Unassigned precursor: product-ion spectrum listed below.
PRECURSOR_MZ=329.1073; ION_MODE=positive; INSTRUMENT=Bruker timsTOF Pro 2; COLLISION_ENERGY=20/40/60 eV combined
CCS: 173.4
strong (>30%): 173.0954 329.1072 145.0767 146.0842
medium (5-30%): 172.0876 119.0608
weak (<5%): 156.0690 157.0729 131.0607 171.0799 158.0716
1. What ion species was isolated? [M+H]+
2. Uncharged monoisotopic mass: 328.0994
3. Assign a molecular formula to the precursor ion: C16H17N4O2S+
4. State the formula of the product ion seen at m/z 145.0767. C9H9N2+
5. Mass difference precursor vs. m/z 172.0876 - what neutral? C6H7NO2S
6. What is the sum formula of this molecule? C16H16N4O2S
7. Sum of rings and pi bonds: 11
8. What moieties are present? aniline nitrogen, sulfonamide, benzene ring, pyridine, imidazole
9. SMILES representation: c1(-c2cccc(NS(=O)(=O)c3ccc(C)nc3)c2)nccn1C
